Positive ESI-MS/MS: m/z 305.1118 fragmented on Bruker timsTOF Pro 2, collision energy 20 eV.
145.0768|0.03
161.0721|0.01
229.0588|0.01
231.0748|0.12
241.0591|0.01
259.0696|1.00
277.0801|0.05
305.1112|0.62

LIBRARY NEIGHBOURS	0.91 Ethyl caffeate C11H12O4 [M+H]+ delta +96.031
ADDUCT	[M+H]+
CANDIDATE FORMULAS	C8H19ClF2N6S (-1.1 ppm), C13H15F3N2O3 (+3.4 ppm), C15H16N2O5 (-4.6 ppm), C15H22ClFOS (-6.1 ppm); 49 CHNOPSFCl formulas within 10 ppm
FORMULA	C13H15F3N2O3
FRAGMENTS	277.0801 C11H12F3N2O3+, 259.0696 C11H10F3N2O2+, 231.0748 C10H10F3N2O+
SMILES	CCOC(=O)c1cccnc1N1CCOC(C(F)(F)F)C1
